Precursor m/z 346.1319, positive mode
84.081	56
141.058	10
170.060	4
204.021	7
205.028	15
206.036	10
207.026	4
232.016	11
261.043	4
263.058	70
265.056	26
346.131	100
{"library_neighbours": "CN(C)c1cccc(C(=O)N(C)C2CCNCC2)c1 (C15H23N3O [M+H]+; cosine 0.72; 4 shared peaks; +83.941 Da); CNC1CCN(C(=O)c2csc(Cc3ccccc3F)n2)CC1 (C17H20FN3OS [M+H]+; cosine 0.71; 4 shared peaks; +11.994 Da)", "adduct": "[M+H]+", "formula": "C18H20ClN3O2", "groups": "amide; secondary amine; benzene ring; pyridine; piperidine; aryl chloride", "smiles": "CN(C(=O)c1ccc(Oc2ccncc2)c(Cl)c1)C1CCNCC1", "instrument": "Bruker timsTOF Pro 2", "collision_energy": "stepped 20/40/60 eV", "ccs": "195.3"}
